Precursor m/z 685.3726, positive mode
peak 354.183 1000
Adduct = [2M+Na]+
Formula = C15H29N3O3S
Rdbe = 3
Instrument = Bruker timsTOF Pro 2
Collision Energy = 20 eV
Ccs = 252.0
